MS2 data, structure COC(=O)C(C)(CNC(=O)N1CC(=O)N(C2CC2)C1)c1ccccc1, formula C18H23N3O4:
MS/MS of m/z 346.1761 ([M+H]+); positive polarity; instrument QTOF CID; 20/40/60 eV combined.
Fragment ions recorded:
5-30%: 85.040; 105.070; 117.070; 153.067; 160.076; 182.093; 189.103; 192.103; 249.124; 346.177
30-100%: 70.066; 127.087; 217.098; 277.119; 286.156; 314.150
Ion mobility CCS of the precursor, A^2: 184.4
